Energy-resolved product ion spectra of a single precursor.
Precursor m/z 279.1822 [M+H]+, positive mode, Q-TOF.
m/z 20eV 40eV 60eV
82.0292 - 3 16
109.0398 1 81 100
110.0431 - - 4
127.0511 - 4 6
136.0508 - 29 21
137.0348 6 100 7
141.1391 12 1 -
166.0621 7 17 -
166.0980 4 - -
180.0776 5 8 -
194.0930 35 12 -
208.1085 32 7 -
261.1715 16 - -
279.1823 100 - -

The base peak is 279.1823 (C14H23N4O2+) when the collision energy is low and 109.0398 (C5H5N2O+) when it is high.
Annotate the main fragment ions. 261.1715 C14H21N4O+, 208.1085 C10H14N3O2+, 194.0930 C9H12N3O2+, 166.0621 C7H8N3O2+, 141.1391 C8H17N2+, 137.0348 C6H5N2O2+, 136.0508 C6H6N3O+, 109.0398 C5H5N2O+. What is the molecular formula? C14H22N4O2. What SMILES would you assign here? CCC1CN(C)CCCN1C(=O)c1ncc(OC)cn1. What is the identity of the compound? 2-ethyl-1-(5-methoxypyrimidine-2-carbonyl)-4-methyl-1,4-diazepane.
